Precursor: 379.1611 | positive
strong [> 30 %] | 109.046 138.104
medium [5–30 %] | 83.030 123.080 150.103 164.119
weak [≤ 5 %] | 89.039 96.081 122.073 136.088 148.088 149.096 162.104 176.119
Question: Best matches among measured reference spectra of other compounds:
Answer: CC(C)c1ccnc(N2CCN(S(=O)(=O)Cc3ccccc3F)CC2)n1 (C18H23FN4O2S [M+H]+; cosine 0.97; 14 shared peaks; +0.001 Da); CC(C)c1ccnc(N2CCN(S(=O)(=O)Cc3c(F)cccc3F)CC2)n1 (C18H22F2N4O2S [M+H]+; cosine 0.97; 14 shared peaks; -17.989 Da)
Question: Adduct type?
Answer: [M+H]+
Question: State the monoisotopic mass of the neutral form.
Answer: 378.1526
Question: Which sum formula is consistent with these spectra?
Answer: C18H23FN4O2S
Question: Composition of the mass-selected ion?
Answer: C18H24FN4O2S+
Question: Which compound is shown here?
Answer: 2-{4-[(3-fluorophenyl)methanesulfonyl]piperazin-1-yl}-4-(propan-2-yl)pyrimidine
Question: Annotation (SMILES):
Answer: c1cc(F)cc(CS(=O)(=O)N2CCN(c3nccc(C(C)C)n3)CC2)c1
Question: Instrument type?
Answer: Bruker timsTOF Pro 2
Question: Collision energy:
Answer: 60 eV
Question: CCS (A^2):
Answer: 184.9
